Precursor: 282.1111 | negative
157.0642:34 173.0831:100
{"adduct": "[M-H]-", "formula": "C13H13N7O", "smiles": "O=C(NCc1nc(-c2ccccc2)n[nH]1)Nc1cn[nH]c1", "instrument": "Bruker timsTOF Pro 2", "collision_energy": "40 eV"}
